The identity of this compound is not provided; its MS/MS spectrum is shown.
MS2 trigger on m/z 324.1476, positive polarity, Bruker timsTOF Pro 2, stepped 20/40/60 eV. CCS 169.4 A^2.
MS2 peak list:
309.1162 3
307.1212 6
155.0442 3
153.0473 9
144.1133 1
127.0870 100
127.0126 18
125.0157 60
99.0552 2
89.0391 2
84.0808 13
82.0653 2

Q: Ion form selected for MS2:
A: [M+H]+
Q: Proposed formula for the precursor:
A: C16H23ClN3O2+
Q: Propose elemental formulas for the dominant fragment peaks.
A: 127.0870 C6H11N2O+, 125.0157 C7H6Cl+, 84.0808 C5H10N+
Q: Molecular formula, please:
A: C16H22ClN3O2
Q: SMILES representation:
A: c1(CC(C)C(=O)NC2CCN(C(N)=O)CC2)ccccc1Cl
